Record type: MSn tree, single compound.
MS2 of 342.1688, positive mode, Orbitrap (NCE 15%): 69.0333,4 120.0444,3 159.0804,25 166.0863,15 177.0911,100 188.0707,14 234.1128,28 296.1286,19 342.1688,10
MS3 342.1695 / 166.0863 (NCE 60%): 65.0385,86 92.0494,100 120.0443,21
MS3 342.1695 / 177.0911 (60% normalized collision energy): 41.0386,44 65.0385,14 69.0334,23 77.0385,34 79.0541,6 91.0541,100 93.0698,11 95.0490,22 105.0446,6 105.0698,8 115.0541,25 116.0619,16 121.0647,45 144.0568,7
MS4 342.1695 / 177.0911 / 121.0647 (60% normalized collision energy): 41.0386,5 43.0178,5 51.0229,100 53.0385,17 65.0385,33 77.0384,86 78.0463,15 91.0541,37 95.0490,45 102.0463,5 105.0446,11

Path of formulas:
C20H24NO4+, minus C11H12O2 gives C9H12NO2+
C20H24NO4+, minus C9H11NO2 gives C11H13O2+, minus C3H4O gives C8H9O+
Q: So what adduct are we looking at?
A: [M+H]+
Q: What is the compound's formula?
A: C20H23NO4
Q: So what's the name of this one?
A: ethyl 2-{[4-(2-methylphenoxy)butanoyl]amino}benzoate
Q: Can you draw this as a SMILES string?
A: CCOC(=O)c1ccccc1NC(=O)CCCOc1ccccc1C
